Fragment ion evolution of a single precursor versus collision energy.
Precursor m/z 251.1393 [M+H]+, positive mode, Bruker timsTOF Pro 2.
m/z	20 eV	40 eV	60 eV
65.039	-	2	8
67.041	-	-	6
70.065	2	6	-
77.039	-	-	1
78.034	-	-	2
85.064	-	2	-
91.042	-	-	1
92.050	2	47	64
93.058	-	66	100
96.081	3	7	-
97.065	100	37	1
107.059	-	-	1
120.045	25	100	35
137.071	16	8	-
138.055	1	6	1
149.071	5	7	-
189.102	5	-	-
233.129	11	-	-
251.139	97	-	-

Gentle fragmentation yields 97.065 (C6H9O+) as the main ion, while stronger fragmentation makes 93.058 (C6H7N+) the main ion.
- Provide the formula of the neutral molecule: C13H18N2O3
- What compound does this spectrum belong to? N-[(3-hydroxy-2-methyloxolan-3-yl)methyl]-2-(pyridin-3-yl)acetamide
- Deduced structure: C1COC(C)C1(O)CNC(=O)Cc1cccnc1
